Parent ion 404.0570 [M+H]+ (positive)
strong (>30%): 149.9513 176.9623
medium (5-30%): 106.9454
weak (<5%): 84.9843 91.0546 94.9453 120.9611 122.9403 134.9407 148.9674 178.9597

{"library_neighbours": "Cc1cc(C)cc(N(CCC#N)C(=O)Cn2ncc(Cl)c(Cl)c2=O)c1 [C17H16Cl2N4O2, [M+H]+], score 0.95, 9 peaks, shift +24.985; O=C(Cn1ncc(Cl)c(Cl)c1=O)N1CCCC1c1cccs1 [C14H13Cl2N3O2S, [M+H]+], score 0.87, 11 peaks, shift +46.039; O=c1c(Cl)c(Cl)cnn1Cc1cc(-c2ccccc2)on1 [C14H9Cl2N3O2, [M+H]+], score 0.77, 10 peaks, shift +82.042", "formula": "C19H15Cl2N3O3", "fragments": "176.9623 C5H3Cl2N2O+, 91.0546 C7H7+", "diagnostic_ions": "91.0546 = benzyl/tropylium", "smiles": "c1ccccc1COc1ccc(NC(=O)Cn2ncc(Cl)c(Cl)c2=O)cc1", "instrument": "Bruker timsTOF Pro 2", "collision_energy": "60 eV", "ccs": "198.1"}
